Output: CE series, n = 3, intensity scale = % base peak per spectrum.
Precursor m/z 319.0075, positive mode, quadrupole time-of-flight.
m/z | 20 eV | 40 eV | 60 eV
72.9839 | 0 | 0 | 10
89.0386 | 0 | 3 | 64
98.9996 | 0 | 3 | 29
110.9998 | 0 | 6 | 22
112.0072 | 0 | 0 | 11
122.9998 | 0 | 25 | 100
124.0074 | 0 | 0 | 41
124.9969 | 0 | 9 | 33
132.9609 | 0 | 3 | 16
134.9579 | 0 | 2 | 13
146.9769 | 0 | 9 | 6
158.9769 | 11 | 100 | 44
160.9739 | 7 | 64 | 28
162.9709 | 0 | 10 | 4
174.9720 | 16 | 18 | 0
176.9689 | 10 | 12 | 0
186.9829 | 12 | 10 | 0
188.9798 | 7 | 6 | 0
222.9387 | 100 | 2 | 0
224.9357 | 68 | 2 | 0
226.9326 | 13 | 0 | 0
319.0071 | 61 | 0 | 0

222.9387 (C7H5Cl2O2S+) is most intense at low collision energy but is overtaken by 122.9998 (C7H4Cl+) at high collision energy.
Which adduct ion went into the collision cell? [M+H]+
Top-ranked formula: C12H12Cl2N2O2S
In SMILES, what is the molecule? Cc1cc(C)n(S(=O)(=O)c2cc(C)c(Cl)cc2Cl)n1
